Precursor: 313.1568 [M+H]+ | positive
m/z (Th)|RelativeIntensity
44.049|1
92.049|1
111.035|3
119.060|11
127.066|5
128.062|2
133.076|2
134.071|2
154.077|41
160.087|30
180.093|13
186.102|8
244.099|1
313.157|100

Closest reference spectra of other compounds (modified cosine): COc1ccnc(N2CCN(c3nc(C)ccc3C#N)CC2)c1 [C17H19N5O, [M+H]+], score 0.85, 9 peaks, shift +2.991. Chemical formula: C16H17FN6. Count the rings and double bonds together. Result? 11. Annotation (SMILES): Cc1ncnc(N2CCN(c3nc4ccccc4[nH]3)CC2)c1F. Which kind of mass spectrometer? Orbitrap ID-X. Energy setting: stepped or merged NCE 20/45/60.
